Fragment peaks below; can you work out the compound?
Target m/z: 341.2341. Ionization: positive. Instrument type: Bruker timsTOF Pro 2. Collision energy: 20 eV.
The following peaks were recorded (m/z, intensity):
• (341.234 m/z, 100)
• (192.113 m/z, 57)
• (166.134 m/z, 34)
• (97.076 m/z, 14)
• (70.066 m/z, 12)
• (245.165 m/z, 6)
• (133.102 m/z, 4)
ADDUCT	[M+H]+
FORMULA	C20H28N4O
SMILES	Cc1cccc(C)c1CCNC(=O)N1CCCC1Cc1ccnn1C
